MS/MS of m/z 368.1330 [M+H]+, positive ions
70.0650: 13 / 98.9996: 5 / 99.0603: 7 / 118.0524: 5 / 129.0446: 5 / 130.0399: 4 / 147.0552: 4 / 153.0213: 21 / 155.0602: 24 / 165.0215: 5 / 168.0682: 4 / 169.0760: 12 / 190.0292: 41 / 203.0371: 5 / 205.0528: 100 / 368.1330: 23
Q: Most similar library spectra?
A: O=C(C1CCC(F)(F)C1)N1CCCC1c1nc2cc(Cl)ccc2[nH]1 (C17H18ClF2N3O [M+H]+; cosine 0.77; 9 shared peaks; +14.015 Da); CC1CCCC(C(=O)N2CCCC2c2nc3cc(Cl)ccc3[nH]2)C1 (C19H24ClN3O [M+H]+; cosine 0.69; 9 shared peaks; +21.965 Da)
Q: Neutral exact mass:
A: 367.1263
Q: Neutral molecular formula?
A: C18H20ClF2N3O
Q: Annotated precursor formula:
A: C18H21ClF2N3O+
Q: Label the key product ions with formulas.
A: 205.0528 C11H10ClN2+, 203.0371 C11H8ClN2+, 169.0760 C11H9N2+, 155.0602 C10H7N2+, 153.0213 C7H6ClN2+, 118.0524 C7H6N2+, 99.0603 C6H8F+, 70.0650 C4H8N+
Q: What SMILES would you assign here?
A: O=C(C1CCC(F)(F)CC1)N1CCCC1c1nc2ccc(Cl)cc2[nH]1
Q: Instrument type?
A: Orbitrap ID-X, MSn scans merged into one pseudo-MS2
Q: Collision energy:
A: stepped or merged NCE 20/40/45/60
